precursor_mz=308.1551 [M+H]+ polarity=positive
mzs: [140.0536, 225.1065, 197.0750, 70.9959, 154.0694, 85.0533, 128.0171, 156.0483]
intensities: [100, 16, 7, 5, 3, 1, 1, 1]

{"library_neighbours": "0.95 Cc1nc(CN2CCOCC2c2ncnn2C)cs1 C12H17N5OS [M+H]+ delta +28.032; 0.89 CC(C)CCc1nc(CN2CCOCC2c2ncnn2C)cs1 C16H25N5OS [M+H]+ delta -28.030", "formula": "C14H21N5OS", "groups": "tertiary amine; morpholine; thiazole", "smiles": "C1CN(Cc2csc(C(C)C)n2)C(c2ncnn2C)CO1", "instrument": "Bruker timsTOF Pro 2", "collision_energy": "40 eV", "ccs": "167.1"}
